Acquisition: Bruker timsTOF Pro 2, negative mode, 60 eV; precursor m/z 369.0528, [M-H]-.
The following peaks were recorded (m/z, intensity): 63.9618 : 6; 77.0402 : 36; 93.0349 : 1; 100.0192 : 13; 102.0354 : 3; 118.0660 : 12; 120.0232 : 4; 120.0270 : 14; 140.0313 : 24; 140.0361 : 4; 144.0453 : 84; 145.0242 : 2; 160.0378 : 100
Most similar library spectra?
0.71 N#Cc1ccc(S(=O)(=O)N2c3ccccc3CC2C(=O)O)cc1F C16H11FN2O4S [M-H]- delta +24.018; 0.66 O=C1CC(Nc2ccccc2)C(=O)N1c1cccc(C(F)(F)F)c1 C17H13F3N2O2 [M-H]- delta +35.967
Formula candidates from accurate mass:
C16H13F3N2O3S (+0.5 ppm), C17H17F2O3PS (-0.9 ppm), C11H16F5O6P (-1.1 ppm), C14H8ClFN10 (-1.4 ppm), C10H14F3N6O2PS (+3.3 ppm); 175 CHNOPSFCl formulas within 10 ppm
State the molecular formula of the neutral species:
C16H13F3N2O3S
How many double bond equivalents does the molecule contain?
10
Structure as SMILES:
O=C(Nc1ccc(C(F)(F)F)cc1)NC1CS(=O)(=O)c2ccccc21
